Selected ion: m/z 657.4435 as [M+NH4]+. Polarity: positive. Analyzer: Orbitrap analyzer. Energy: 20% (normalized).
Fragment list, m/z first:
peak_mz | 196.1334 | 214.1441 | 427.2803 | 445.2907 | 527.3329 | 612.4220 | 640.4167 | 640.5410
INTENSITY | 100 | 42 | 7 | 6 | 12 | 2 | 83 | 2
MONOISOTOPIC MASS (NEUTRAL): 639.4095
Molecular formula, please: C33H57N3O9
Which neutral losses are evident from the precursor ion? H3N (ammonia from the adduct) to 640.4167
Which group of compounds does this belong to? Depsipeptides
Tentative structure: CC(C)C1OC(=O)C(C(C)C)N(C)C(=O)C(C(C)C)OC(=O)C(C(C)C)N(C)C(=O)C(C(C)C)OC(=O)C(C(C)C)N(C)C1=O
Compound: Enniatin B
